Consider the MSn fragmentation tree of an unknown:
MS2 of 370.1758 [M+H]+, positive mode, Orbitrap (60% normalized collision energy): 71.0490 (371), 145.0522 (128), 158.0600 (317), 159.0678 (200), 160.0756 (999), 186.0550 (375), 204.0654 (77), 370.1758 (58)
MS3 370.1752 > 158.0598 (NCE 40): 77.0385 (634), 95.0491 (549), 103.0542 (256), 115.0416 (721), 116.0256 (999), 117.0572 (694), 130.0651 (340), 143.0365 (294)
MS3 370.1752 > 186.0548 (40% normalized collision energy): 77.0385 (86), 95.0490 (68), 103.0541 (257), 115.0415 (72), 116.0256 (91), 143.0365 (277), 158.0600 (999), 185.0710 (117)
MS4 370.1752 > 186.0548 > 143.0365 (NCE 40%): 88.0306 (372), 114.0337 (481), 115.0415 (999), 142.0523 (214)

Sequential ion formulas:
C20H24N3O4+ -(C10H16N2O3)-> C10H8NO+
C20H24N3O4+ -(C9H16N2O2)-> C11H8NO2+ -(C2H3O)-> C9H5NO+
Composition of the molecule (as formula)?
C20H23N3O4
Deduced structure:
c1cnc2ccc(OC)cc2c1C(=O)N1CCN(C(=O)C2CCCO2)CC1
